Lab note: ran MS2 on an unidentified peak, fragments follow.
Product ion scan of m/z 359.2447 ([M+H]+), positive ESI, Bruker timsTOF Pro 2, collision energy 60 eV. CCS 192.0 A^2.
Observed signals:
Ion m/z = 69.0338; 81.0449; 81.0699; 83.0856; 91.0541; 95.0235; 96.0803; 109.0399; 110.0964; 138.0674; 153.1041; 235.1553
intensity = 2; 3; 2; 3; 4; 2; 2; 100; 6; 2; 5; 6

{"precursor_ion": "C20H31N4O2+", "formula": "C20H30N4O2", "smiles": "Cn1nccc1C(=O)N1CC2CCCC(C1)N2C(=O)C1CC1C(C)(C)C"}
